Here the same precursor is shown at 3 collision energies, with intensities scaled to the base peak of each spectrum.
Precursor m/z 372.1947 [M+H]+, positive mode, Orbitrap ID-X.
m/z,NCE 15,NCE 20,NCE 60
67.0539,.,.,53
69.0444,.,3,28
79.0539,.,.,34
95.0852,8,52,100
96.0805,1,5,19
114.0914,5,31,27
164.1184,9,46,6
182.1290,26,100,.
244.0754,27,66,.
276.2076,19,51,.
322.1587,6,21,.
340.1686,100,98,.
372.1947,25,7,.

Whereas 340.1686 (C16H26N3O3S+) is the most intense fragment under gentle conditions, 95.0852 (C7H11+) prevails under harsh ones.
Which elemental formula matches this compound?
C17H29N3O4S
Structure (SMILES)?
COC1(CS(=O)(=O)NC2CC(Cn3cccn3)CC2O)CCCCC1
